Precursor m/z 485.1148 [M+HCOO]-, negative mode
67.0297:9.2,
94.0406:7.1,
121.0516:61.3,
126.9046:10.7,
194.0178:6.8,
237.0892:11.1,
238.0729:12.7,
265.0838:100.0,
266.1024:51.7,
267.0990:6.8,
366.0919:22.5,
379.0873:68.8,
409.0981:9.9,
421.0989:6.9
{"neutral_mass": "440.1164", "formula": "C21H18ClFN6O2", "precursor_ion": "C22H19ClFN6O4-", "fragments": "409.0981 C20H15ClFN6O-; 238.0729 C12H8N5O-; 237.0892 C12H9N6-", "smiles": "OCC(c1ccc(Cl)c(F)c1)n1ccc(-c2ccnc(Nc3ccnn3C)n2)cc1=O", "name": "Ravoxertinib", "instrument": "Orbitrap ID-X", "collision_energy": "60% (normalized)"}
